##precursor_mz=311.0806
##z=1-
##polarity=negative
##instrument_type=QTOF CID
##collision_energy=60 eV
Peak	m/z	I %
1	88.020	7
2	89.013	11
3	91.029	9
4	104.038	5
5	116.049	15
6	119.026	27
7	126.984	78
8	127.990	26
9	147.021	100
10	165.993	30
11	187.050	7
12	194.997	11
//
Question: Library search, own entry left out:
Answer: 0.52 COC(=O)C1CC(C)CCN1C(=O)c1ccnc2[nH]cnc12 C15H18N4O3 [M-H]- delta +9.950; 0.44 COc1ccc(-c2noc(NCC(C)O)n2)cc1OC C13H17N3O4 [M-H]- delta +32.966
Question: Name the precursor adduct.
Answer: [M-H]-
Question: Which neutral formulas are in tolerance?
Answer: C14H17ClN2O4 (+0.6 ppm), C16H8N8 (+2.2 ppm), C13H22Cl2O4 (-5.2 ppm), C9H17FN4O5S (-8.0 ppm), C12H16ClF3N2O2 (+8.4 ppm); 56 CHNOPSFCl formulas within 10 ppm
Question: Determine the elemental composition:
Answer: C14H17ClN2O4
Question: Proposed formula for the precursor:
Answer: C14H16ClN2O4-
Question: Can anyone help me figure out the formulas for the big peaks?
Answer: 194.997 C8H4ClN2O2-, 126.984 C5H2ClNO-, 116.049 C8H6N-
Question: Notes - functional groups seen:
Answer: carboxylic acid; amide; pyridine; aryl chloride
Question: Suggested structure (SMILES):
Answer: CC(C)Oc1ncc(C(=O)N(CC(=O)O)C2CC2)cc1Cl
